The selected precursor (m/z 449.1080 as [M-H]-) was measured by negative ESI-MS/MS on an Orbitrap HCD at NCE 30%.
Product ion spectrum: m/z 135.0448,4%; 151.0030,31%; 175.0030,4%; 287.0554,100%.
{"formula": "C21H22O11", "groups": "ketone; phenol; alcohol; glycoside; benzene ring", "smiles": "O1C(CO)C(O)C(O)C(O)C1Oc1cc(O)c2c(c1)OC(c1ccc(O)c(O)c1)CC2=O", "name": "Eriodictyol-7-O-glucoside"}
